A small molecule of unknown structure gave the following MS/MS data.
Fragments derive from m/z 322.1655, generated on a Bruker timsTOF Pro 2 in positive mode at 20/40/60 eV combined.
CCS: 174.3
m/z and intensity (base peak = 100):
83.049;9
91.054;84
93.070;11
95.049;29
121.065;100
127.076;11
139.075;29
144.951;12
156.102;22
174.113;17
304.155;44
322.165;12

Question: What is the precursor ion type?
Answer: [M+H]+
Question: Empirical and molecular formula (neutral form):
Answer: C17H23NO5
Question: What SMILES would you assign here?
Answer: COc1ccccc1CC(=O)NCC(C(=O)O)C1CCOCC1
Question: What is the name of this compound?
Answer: 3-[2-(2-methoxyphenyl)acetamido]-2-(oxan-4-yl)propanoic acid
